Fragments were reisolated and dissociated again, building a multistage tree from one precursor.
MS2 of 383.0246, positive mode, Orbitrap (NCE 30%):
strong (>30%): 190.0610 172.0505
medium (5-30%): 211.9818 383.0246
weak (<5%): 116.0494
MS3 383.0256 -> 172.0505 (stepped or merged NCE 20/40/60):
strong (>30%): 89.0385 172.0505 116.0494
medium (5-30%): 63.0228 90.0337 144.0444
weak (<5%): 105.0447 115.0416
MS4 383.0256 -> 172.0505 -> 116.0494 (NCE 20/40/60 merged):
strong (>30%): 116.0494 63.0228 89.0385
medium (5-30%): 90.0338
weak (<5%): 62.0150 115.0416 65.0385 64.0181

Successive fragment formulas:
C16H12BrN6O+ -(C7H6BrN3)-> C9H6N3O+ -(CN2O)-> C8H6N+
1. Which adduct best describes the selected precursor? [M+H]+
2. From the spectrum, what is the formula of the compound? C16H11BrN6O
3. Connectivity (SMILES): c1(-c2cccnc2)cc(C(=O)Nc2n[nH]c3cc(Br)ccc23)[nH]n1
